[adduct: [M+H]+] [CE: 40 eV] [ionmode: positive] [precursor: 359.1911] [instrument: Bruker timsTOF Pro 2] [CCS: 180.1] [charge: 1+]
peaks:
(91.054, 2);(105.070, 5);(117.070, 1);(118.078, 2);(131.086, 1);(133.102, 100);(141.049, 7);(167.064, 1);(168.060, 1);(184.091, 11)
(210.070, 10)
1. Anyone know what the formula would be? C19H26N4OS
2. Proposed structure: Cc1cc(C)c(CNC(=O)N2CCN(c3nc(C)cs3)CC2)c(C)c1
